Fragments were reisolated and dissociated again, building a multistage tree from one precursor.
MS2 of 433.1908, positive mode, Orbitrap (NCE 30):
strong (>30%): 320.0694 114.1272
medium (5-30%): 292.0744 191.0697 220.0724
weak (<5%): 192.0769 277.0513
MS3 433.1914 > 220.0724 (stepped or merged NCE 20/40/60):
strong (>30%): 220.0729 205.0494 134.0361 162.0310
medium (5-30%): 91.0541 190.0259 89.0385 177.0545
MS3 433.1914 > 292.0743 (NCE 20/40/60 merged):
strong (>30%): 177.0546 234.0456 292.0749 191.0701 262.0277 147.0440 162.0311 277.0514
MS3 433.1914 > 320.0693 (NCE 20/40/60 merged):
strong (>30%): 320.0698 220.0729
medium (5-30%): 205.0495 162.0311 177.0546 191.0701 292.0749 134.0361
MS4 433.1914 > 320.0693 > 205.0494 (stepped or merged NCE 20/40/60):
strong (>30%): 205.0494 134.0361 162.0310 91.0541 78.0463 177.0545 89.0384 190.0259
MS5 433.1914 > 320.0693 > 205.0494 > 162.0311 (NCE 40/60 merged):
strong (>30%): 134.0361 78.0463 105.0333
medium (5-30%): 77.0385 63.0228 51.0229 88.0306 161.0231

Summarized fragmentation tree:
C21H29N4O4S+ -(C8H15NO)-> C13H14N3O3S+
C21H29N4O4S+ -(C7H15N)-> C14H14N3O4S+
How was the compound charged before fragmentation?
[M+H]+
Neutral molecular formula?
C21H28N4O4S
Top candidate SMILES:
C1(N(C)C(c2ccc(OC)c(OC)c2OC)c2sc3ncnn3c2O)CCCCC1
Structure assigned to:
5-[[cyclohexyl(methyl)amino](2,3,4-trimethoxyphenyl)methyl][1,3]thiazolo[3,2-b][1,2,4]triazol-6-ol
